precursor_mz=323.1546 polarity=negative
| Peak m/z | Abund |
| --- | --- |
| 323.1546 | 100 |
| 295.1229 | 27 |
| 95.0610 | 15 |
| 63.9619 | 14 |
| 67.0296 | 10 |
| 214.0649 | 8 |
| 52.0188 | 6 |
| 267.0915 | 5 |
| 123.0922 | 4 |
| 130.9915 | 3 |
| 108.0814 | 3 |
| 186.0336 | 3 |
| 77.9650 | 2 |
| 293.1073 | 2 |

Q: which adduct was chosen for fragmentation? [M-H]-. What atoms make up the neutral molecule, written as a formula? C15H24N4O2S. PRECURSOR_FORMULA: C15H23N4O2S-. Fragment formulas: 295.1229 C13H19N4O2S-, 267.0915 C11H15N4O2S-, 214.0649 C8H12N3O2S-, 123.0922 C7H11N2-, 95.0610 C5H7N2-, 67.0296 C3H3N2-, 63.9619 O2S-, 52.0188 C3H2N-. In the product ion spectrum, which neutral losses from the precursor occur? C2H4 (ethylene) to 295.1229. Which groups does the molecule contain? secondary amine, sulfonamide, pyrrolidine, pyrazole. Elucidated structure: C1(NS(=O)(=O)c2ccnn2CC2CCC2)CCNC12CCC2. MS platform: Orbitrap ID-X. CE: merged NCE 20/45/60.
